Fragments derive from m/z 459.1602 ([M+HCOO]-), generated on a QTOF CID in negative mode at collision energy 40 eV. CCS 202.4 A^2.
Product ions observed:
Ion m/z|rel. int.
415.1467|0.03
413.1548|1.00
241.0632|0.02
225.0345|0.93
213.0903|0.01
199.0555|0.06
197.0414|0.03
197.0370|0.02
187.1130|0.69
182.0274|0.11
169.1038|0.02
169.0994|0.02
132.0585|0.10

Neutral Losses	CH2O2 (formic acid from the adduct) to 413.1548
Formula	C22H26N2O4S
Smiles	CC(NC(=O)C1CC12CC(C)(C)Oc1ccccc12)c1cccc(S(N)(=O)=O)c1
